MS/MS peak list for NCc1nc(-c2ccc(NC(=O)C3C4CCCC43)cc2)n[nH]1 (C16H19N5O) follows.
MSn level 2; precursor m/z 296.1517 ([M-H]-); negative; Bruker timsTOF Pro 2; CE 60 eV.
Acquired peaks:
strong (>30%): 117.046
medium (5-30%): 172.076 [C11H10NO-] 187.086 188.094 [C9H10N5-]
weak (<5%): 129.045 [C8H5N2-] 131.048
CCS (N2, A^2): 181.8
